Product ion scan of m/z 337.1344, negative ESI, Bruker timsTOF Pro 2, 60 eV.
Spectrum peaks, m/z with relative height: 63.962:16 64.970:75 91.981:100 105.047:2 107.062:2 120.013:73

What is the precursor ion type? [M-H]-. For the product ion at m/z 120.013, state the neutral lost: C12H15N3O. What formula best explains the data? C15H22N4O3S. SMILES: O=C(c1n[nH]c2c1CCC2)N1CCCC(N2CCCS2(=O)=O)C1.
